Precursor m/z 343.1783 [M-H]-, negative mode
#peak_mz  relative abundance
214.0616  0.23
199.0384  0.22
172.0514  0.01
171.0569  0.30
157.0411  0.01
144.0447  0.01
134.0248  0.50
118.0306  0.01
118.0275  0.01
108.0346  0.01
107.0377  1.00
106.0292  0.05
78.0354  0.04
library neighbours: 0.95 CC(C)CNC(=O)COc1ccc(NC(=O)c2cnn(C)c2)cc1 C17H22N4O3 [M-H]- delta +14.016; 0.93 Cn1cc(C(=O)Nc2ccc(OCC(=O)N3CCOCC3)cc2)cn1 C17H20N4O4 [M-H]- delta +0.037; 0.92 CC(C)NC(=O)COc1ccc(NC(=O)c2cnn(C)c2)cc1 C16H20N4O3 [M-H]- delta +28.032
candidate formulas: C18H24N4O3 (+2.1 ppm), C12H26F2N4O5 (-4.5 ppm), C15H25F5N2O (-9.1 ppm), C16H23F3N4O (+9.2 ppm); 43 CHNOPSFCl formulas within 10 ppm
formula: C18H24N4O3
precursor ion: C18H23N4O3-
smiles: CC(C)C(C)NC(=O)COc1ccc(NC(=O)c2cnn(C)c2)cc1
instrument: Bruker timsTOF Pro 2
collision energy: 60 eV
ccs: 195.1
